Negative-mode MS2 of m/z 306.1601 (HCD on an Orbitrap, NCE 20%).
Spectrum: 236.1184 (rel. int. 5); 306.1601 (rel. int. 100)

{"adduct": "[M-H]-", "formula": "C19H21N3O", "precursor_ion": "C19H20N3O-", "fragments": "236.1184 C15H14N3-", "rdbe": "11", "smiles": "CCCC(=O)Nc1cc(-c2nc3ccc(C)cc3[nH]2)ccc1C", "name": "N-[2-METHYL-5-(6-METHYL-1H-1,3-BENZODIAZOL-2-YL)PHENYL]BUTANAMIDE"}
